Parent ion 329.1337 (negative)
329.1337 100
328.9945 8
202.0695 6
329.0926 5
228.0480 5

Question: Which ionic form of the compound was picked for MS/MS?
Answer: [M-H]-
Question: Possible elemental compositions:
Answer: C11H22N8S2 (+0.3 ppm), C18H22N2O2S (+2.4 ppm), C15H20F6O (-2.6 ppm), C23H19FO (-3.1 ppm); 29 CHNOPSFCl formulas within 5 ppm
Question: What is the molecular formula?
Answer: C18H22N2O2S
Question: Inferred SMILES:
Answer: Cc1c(Cc2ccccc2)sc(NC(=O)C(C)(C)C)c1C(N)=O
Question: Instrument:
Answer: Orbitrap ID-X
Question: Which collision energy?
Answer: NCE 20%
